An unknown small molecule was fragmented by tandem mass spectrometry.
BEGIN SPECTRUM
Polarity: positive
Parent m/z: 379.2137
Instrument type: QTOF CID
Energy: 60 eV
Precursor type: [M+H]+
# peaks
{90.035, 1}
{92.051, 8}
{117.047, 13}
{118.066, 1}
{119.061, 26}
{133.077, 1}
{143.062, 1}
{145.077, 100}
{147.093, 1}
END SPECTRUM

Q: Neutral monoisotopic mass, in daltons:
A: 378.2056
Q: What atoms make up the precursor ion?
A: C22H27N4O2+
Q: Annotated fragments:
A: 145.077 C9H9N2+, 119.061 C7H7N2+, 117.047 C7H5N2+, 92.051 C6H6N+
Q: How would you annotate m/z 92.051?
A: C6H6N+
Q: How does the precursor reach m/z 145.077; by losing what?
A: C13H18N2O2
Q: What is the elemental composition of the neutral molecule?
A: C22H26N4O2
Q: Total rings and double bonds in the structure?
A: 12
Q: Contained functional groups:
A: amide; methoxy; tertiary amine; benzene ring; pyridine; piperidine; imidazole
Q: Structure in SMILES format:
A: C(=O)(Nc1ccccc1OC)C1CCN(Cc2cn3c(C)cccc3n2)CC1
